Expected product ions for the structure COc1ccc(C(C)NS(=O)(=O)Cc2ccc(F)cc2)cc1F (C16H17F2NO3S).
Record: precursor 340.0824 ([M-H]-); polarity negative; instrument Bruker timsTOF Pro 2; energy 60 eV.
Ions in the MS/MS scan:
63.964:100 64.971:43 77.965:12 110.018:8 110.021:3 125.038:4 136.021:73 152.053:14
